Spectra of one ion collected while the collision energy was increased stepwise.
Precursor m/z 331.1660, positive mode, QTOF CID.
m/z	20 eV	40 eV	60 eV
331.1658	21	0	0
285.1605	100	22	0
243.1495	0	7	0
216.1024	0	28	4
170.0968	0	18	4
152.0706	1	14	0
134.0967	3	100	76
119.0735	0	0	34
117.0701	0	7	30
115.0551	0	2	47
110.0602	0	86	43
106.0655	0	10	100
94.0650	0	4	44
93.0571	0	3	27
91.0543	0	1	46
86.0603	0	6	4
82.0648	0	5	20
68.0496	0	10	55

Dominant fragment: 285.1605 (C17H21N2O2+) at low energy, 106.0655 (C7H8N+) at high energy.
Adduct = [M+H]+
Formula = C18H22N2O4
Smiles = c1cc(C(C)(C)C(=O)O)ccc1NC(=O)CCc1c(C)noc1C
